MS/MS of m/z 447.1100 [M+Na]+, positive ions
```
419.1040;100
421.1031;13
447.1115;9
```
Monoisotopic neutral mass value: 424.1205
Candidate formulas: C21H20N4O4S (+0.6 ppm), C16H26ClFN4O2S2 (+9.0 ppm), C16H26ClN2O7P (+9.8 ppm), C12H16F4N10OS (+10.0 ppm); 240 CHNOPSFCl formulas within 10 ppm
Top-ranked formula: C21H20N4O4S
Which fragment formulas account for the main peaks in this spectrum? 419.1040 C21H20N2NaO4S+
Structure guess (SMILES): C#CCCC1(CCC(=O)Nc2cc3c(cc2NC(=O)c2cccs2)OCCO3)N=N1
Which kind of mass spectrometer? Bruker timsTOF Pro 2
Which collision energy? 20/40/60 eV combined
Collision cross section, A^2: 200.5
